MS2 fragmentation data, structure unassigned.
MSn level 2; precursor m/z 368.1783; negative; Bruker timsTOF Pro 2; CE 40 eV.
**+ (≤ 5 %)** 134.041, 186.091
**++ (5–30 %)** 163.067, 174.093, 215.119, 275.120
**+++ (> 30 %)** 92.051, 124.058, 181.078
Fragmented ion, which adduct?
[M-H]-
Write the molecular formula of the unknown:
C21H24FN3O2
Annotation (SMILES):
Cc1ccc(F)cc1NC(=O)CN1CCC(C(=O)Nc2ccccc2)CC1
Record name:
1-{[(5-fluoro-2-methylphenyl)carbamoyl]methyl}-N-phenylpiperidine-4-carboxamide
